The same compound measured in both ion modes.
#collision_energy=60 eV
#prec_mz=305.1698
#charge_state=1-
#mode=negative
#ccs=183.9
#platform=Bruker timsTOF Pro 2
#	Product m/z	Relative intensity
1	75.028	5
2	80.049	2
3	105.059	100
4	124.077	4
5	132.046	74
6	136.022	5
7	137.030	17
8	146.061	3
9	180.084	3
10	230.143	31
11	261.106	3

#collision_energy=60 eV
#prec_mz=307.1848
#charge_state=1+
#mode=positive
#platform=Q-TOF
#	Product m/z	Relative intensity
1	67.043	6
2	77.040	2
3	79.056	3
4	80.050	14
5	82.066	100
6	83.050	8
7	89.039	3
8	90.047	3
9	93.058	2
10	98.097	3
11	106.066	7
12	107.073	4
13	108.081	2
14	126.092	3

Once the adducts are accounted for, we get 306.1771 from 305.1698 as [M-H]-; 306.1775 from 307.1848 as [M+H]+.
What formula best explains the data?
C17H26N2OS
Key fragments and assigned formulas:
from the [M-H]- precursor, 230.143 C14H18N2O-; 137.030 C7H7NS-; 132.046 C8H6NO-; 105.059 C7H7N-; 75.028 C3H7S-
Can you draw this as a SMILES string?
CC(C)SCc1cccc(NC(=O)CC2CCNCC2)c1
